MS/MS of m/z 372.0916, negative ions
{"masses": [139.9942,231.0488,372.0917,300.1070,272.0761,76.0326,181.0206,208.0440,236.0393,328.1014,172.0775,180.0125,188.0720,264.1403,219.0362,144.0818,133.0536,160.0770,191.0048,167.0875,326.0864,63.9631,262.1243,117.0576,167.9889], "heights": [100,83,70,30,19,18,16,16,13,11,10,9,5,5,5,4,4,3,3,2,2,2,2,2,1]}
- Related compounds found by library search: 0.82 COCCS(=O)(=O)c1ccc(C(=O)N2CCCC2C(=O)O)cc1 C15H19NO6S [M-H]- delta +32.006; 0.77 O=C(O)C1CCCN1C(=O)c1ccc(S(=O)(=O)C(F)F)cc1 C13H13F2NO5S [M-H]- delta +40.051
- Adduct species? [M-H]-
- Write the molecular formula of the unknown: C19H19NO5S
- Tentative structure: O=C(O)C1CCCN1C(=O)c1ccc(S(=O)(=O)Cc2ccccc2)cc1
- Which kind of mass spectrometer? Bruker timsTOF Pro 2
- Which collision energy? stepped 20/40/60 eV
- CCS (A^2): 180.1
